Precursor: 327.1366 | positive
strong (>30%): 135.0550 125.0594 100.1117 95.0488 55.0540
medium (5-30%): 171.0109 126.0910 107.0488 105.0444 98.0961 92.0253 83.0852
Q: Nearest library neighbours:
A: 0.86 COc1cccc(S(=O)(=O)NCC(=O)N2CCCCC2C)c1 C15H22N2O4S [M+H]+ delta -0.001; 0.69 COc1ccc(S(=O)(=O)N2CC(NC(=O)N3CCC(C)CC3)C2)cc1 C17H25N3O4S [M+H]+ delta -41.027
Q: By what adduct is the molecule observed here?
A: [M+H]+
Q: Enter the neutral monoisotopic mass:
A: 326.1300
Q: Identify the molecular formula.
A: C15H22N2O4S
Q: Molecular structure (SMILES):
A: COc1cccc(S(=O)(=O)NCC(=O)N2CCCCCC2)c1
Q: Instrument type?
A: Orbitrap ID-X
Q: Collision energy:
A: NCE 60%
